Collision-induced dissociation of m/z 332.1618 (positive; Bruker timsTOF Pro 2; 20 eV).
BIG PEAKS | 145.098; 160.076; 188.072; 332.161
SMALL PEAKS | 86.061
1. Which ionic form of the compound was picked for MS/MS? [M+H]+
2. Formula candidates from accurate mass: C17H21N3O4 (+4.0 ppm), C22H21NO2 (-8.2 ppm), C10H18FN9O3 (+8.6 ppm), C17H24ClF2NO (+9.3 ppm), C16H24F2NO2P (+9.8 ppm); 43 CHNOPSFCl formulas within 10 ppm
3. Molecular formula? C17H21N3O4
4. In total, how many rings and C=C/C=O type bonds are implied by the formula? 9
5. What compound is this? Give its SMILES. CNC(=O)C1CN(C(=O)Cc2c[nH]c3cccc(OC)c23)CCO1
6. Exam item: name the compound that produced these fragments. 4-[2-(4-methoxy-1H-indol-3-yl)acetyl]-N-methylmorpholine-2-carboxamide
